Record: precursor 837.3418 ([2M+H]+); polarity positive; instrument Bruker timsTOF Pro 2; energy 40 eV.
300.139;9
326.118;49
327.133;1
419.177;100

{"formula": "C20H26N4O4S"}
